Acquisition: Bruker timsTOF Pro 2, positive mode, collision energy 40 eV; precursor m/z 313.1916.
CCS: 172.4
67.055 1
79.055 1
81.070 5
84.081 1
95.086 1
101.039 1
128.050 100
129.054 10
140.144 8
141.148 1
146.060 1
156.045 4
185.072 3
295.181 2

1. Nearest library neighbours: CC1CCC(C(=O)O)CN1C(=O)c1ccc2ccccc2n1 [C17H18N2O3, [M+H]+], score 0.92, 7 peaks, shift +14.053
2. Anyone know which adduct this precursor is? [M+H]+
3. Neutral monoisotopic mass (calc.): 312.1838
4. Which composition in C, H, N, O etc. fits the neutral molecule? C19H24N2O2
5. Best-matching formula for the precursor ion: C19H25N2O2+
6. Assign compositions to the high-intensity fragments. 156.045 C10H6NO+, 140.144 C9H18N+, 128.050 C9H6N+, 81.070 C6H9+
7. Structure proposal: N1(C(=O)c2nccc3ccccc23)CCCC1(CO)CC(C)C
